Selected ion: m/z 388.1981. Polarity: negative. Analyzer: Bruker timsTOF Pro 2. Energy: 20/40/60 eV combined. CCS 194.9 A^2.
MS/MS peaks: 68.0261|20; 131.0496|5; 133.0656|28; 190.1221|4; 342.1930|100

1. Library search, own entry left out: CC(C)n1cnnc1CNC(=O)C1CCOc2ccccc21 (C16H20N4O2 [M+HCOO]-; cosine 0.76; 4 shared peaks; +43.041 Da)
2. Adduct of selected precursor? [M+HCOO]-
3. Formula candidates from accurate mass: C10H29N7O4S (-0.8 ppm), C18H25N5O2 (-2.7 ppm), C10H27ClFN9O (-3.5 ppm); 28 CHNOPSFCl formulas within 10 ppm
4. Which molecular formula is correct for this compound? C18H25N5O2
5. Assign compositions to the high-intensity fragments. 342.1930 C18H24N5O2-; 190.1221 C12H16NO-; 133.0656 C9H9O-; 131.0496 C9H7O-; 68.0261 C2H2N3-
6. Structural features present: urea; benzene ring; morpholine
7. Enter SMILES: c1ccc(CCC2CN(C(=O)NC(C)Cn3cncn3)CCO2)cc1
